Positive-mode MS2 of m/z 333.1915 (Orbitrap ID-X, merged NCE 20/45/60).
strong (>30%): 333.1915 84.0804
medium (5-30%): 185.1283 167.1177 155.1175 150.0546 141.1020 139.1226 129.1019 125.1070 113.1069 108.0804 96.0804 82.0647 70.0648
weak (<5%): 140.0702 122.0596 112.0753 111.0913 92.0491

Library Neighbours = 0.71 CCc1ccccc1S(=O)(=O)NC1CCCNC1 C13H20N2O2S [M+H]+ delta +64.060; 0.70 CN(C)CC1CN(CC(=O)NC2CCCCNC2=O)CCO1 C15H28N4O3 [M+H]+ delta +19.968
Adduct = [M+H]+
Candidate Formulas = C14H28ClF3N2O (0.0 ppm), C17H32O2S2 (-0.4 ppm), C17H24N4O3 (-1.9 ppm), C9H26ClFN8O2 (-2.7 ppm), C10H24N10OS (-3.9 ppm); 14 CHNOPSFCl formulas within 5 ppm
Formula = C17H24N4O3
Fragments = 167.1177 C9H15N2O+, 155.1175 C8H15N2O+, 150.0546 C8H8NO2+, 141.1020 C7H13N2O+, 139.1226 C8H15N2+, 84.0804 C5H10N+, 82.0647 C5H8N+, 70.0648 C4H8N+
Smiles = COc1cncc(C(=O)NC2CN(C3CCCN(C)C3=O)C2)c1C
Name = 5-methoxy-4-methyl-N-[1-(1-methyl-2-oxopiperidin-3-yl)azetidin-3-yl]pyridine-3-carboxamide
